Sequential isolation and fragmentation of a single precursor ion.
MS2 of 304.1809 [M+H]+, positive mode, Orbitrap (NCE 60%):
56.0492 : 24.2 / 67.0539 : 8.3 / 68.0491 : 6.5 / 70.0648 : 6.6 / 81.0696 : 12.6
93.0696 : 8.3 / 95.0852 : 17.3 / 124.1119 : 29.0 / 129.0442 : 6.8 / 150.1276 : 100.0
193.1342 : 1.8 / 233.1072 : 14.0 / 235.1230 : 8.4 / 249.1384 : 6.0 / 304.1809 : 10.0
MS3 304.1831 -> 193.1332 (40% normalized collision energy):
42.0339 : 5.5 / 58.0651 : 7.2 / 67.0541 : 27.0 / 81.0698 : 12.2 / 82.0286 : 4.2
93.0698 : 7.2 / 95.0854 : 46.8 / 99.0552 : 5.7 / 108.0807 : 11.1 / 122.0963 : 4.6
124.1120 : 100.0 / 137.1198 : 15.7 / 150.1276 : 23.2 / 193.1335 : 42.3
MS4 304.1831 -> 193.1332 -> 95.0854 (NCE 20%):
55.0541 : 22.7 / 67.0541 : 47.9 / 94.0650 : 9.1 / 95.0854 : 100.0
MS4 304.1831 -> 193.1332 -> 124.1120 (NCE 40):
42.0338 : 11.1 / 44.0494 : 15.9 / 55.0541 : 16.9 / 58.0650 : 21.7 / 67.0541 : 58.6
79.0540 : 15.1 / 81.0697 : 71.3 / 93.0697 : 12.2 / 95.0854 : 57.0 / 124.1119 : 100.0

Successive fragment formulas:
C17H23FN3O+ -(C6H6FN)-> C11H17N2O+ -(C4H6N2O)-> C7H11+
C17H23FN3O+ -(C6H6FN)-> C11H17N2O+ -(C3H3NO)-> C8H14N+
Question: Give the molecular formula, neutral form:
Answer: C17H22FN3O
Question: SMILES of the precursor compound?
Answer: O=C(Nc1ccccc1F)N1CC(N2CC3CCCC3C2)C1
